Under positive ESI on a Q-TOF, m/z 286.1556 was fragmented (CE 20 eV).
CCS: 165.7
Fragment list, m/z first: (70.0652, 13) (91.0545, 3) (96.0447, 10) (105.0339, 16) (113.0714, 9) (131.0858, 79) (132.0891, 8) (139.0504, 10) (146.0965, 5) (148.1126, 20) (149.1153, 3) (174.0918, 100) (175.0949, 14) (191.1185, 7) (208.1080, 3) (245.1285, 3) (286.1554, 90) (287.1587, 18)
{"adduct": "[M+H]+", "formula": "C16H19N3O2", "smiles": "Cc1cc(CNC(=O)N2CCCC2c2ccccc2)on1", "name": "N-[(3-methyl-1,2-oxazol-5-yl)methyl]-2-phenylpyrrolidine-1-carboxamide"}
